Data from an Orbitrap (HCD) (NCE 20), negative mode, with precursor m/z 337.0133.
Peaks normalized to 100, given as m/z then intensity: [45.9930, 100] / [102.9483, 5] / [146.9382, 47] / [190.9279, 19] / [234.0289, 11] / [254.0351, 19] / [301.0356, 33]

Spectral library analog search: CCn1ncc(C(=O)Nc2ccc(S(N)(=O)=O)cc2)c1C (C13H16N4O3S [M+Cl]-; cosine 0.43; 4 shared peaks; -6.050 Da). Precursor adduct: [M+Cl]-. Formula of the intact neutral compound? C8H7F5N4O3. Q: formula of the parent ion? C8H7ClF5N4O3-. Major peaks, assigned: 301.0356 C8H6F5N4O3-, 254.0351 C8H5F5N3O-, 234.0289 C8H4F4N3O-, 45.9930 NO2-. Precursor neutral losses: ClH (hydrogen chloride) to 301.0356. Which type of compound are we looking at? Allyl-type 1,3-dipolar organic compounds / Organic nitro compounds. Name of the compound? EF-5. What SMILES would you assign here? O=C(Cn1ccnc1[N+](=O)[O-])NCC(F)(F)C(F)(F)F.
